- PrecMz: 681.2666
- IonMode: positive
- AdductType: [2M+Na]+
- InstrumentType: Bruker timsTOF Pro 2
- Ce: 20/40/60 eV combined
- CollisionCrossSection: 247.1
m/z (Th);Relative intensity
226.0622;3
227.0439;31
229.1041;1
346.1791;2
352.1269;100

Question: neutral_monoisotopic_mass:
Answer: 329.1376
Question: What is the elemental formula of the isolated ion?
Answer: C34H38N6NaO8+
Question: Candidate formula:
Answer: C17H19N3O4
Question: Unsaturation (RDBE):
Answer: 10
Question: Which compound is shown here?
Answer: 1-[2-(4-oxo-3,4-dihydroquinazolin-3-yl)acetamido]cyclohexane-1-carboxylic acid
Question: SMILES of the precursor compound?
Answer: O=C(Cn1cnc2ccccc2c1=O)NC1(C(=O)O)CCCCC1
